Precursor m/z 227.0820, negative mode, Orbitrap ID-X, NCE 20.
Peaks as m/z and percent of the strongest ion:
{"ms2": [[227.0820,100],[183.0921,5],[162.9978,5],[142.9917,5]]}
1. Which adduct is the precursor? [M-H]-
2. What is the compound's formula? C13H12N2O2
3. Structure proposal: O=C(O)c1cnn(-c2ccccc2)c1C1CC1
4. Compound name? 5-cyclopropyl-1-phenyl-1H-pyrazole-4-carboxylic acid
